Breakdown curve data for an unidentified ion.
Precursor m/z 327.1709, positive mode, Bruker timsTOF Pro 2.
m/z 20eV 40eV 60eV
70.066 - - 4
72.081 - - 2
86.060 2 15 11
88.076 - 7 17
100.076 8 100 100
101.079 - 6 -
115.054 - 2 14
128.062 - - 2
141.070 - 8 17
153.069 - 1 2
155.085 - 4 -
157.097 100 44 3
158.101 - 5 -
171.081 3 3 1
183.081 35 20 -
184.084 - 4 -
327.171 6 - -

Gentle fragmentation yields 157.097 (C7H13N2O2+) as the main ion, while stronger fragmentation makes 100.076 (C5H10NO+) the main ion.
Precursor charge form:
[M+H]+
Which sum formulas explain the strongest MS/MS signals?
183.081 C13H11O+; 157.097 C7H13N2O2+; 141.070 C11H9+; 115.054 C9H7+; 100.076 C5H10NO+; 88.076 C4H10NO+; 86.060 C4H8NO+
Candidate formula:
C19H22N2O3
Best-matching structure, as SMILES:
O=C(CN1CCc2cc(-c3ccccc3)oc2C1)N1CCOCC1
Any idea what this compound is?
1-(morpholin-4-yl)-2-{2-phenyl-4H,5H,6H,7H-furo[2,3-c]pyridin-6-yl}ethan-1-one
